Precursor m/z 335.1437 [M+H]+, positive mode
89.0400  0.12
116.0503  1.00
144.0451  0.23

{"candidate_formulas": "C17H22N2O3S (+3.9 ppm), C14H20F2N2O5 (+7.2 ppm), C19H23ClO3 (+8.5 ppm); 60 CHNOPSFCl formulas within 10 ppm", "formula": "C17H22N2O3S", "fragments": "144.0451 C9H6NO+; 116.0503 C8H6N+", "groups": "amide, sulfone, benzene ring, indole", "name": "N-(2-methanesulfonylcyclohexyl)-N-methyl-1H-indole-7-carboxamide", "smiles": "CN(C(=O)c1cccc2cc[nH]c12)C1CCCCC1S(C)(=O)=O", "instrument": "Bruker timsTOF Pro 2", "collision_energy": "60 eV", "ccs": "174.0"}
